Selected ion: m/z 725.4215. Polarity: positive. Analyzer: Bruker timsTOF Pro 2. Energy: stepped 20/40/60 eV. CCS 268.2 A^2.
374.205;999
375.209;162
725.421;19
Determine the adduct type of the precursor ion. [2M+Na]+
Elemental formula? C18H29N3O4
Peak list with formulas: 374.205 C18H29N3NaO4+
